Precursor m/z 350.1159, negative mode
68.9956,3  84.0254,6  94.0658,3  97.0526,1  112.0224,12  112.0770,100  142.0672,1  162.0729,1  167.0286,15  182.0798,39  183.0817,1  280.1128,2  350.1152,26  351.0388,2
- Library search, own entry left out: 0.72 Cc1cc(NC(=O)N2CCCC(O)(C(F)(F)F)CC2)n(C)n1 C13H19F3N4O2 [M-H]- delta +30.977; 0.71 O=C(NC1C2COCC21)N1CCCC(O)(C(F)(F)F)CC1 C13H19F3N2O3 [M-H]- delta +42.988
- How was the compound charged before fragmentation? [M-H]-
- MolecularFormula: C14H20F3N3O2S
- Assign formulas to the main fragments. 182.0798 C7H11F3NO-, 167.0286 C7H7N2OS-, 112.0770 C6H10NO-, 112.0224 C5H6NS-
- Translate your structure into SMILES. O=C(NCc1ncc(CC)s1)N1CC(C(F)(F)F)OC(C)(C)C1
- Annotated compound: N-[(5-ethyl-1,3-thiazol-2-yl)methyl]-2,2-dimethyl-6-(trifluoromethyl)morpholine-4-carboxamide
- Instrument: Bruker timsTOF Pro 2
- CE: stepped 20/40/60 eV
- Collision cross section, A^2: 180.8
